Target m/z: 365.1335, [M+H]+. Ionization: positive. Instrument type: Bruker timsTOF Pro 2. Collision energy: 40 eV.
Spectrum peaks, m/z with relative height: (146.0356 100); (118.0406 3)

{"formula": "C16H15F3N6O", "smiles": "c1cnc2c(C(=O)N3CCCC(c4cc(C(F)(F)F)[nH]n4)C3)cnn2c1"}
